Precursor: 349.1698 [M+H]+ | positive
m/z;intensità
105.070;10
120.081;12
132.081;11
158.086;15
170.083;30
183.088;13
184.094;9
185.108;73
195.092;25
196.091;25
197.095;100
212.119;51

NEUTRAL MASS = 348.1620
FORMULA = C17H24N4O2S
FRAGMENTS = 212.119 C13H14N3+; 195.092 C13H11N2+; 120.081 C8H10N+
GROUPS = aniline nitrogen; sulfonamide; benzene ring; pyrimidine
SMILES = CCN(CC)S(=O)(=O)c1cc(C)c(C)c(NCc2ncccn2)c1
NAME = N,N-diethyl-3,4-dimethyl-5-{[(pyrimidin-2-yl)methyl]amino}benzene-1-sulfonamide
INSTRUMENT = Bruker timsTOF Pro 2
COLLISION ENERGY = 40 eV
CCS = 184.3
